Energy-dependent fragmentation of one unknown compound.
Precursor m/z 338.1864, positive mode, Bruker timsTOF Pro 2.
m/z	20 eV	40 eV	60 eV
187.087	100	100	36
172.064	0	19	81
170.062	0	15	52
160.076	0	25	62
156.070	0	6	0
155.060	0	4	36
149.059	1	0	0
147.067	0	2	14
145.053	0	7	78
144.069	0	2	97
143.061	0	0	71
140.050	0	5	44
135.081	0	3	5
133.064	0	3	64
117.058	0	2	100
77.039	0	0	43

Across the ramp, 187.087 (C11H11N2O+) is the base peak at the low end and 117.058 (C8H7N+) at the high end.
- Anyone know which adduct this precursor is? [M+H]+
- Elemental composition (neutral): C20H23N3O2
- Can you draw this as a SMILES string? COc1ccc(CCNCc2c[nH]nc2-c2ccc(OC)cc2)cc1
